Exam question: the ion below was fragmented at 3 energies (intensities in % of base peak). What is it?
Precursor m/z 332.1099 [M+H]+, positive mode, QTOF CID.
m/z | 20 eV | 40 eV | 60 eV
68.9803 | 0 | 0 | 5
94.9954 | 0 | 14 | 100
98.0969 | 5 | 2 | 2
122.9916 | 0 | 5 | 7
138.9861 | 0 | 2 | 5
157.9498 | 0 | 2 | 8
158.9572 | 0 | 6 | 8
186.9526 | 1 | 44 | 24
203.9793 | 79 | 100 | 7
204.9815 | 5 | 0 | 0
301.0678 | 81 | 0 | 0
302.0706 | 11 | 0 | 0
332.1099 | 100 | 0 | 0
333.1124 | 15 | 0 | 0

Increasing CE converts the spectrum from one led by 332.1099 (C13H22N3O3S2+) to one led by 94.9954 (C5H3S+).
Which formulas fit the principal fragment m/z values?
301.0678 C12H17N2O3S2+, 203.9793 C6H6NO3S2+, 186.9526 C6H3O3S2+, 94.9954 C5H3S+
Give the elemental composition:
C13H21N3O3S2
Which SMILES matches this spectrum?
CNCC1CCN(C(=O)c2cc(S(N)(=O)=O)c(C)s2)CC1
